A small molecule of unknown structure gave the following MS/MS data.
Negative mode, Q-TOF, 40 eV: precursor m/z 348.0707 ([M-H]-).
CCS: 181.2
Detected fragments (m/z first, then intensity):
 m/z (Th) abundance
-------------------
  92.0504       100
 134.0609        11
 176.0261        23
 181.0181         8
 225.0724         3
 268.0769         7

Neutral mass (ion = [M-H]-): 348.0707 + 1.0073 = 349.0780 Da.
Accurate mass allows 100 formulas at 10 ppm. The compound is C17H16FNO4S (-1.2 ppm, 10 rings plus double bonds).
Going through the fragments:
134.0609 C8H8NO-, loss of C9H7FO3S
92.0504 C6H6N-, loss of C11H9FO4S
Fragment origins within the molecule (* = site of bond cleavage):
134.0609 *CC(=O)Nc1ccccc1
92.0504 *Nc1ccccc1
Hence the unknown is O=C(CS(=O)Cc1cc(F)cc2c1OCOC2)Nc1ccccc1, corresponding to C17H16FNO4S.
